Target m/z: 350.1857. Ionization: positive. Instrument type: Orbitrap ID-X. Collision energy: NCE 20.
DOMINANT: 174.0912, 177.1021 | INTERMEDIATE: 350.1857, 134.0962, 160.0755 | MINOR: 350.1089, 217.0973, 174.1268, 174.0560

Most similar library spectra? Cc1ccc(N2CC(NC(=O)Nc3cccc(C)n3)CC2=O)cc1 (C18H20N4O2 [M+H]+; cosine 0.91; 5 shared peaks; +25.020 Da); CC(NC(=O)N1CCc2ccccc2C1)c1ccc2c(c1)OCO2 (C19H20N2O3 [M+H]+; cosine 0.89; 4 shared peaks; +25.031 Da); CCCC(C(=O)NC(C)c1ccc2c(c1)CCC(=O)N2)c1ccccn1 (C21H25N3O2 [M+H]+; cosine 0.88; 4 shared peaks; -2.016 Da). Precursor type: [M+H]+. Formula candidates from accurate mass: C21H23N3O2 (-1.7 ppm), C10H25F2N5O6 (+3.2 ppm), C16H26F3N3S (-4.4 ppm); 18 CHNOPSFCl formulas within 5 ppm. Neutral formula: C21H23N3O2. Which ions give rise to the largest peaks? 177.1021 C10H13N2O+, 174.0912 C11H12NO+, 134.0962 C9H12N+. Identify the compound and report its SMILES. Cc1ccc(N2CC(NC(=O)N3CCCc4ccccc43)CC2=O)cc1.
